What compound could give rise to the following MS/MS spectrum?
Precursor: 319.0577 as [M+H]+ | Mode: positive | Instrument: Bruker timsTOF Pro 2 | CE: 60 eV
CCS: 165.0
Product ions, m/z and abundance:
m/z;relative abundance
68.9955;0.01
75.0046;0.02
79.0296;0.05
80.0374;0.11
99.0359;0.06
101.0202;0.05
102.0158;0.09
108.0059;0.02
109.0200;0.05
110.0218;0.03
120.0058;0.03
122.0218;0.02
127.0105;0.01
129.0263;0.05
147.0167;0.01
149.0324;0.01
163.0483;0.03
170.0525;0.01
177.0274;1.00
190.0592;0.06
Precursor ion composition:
C12H11ClF3N4O+
For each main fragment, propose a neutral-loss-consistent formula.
190.0592 C7H7F3N3+; 177.0274 C6H4F3N2O+; 80.0374 C4H4N2+
Molecular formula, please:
C12H10ClF3N4O
What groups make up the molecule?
amide; pyridine; pyrazole; trifluoromethyl; aryl chloride
What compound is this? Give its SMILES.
c1cc(Cl)cnc1N(C)C(=O)c1cc(C(F)(F)F)n(C)n1
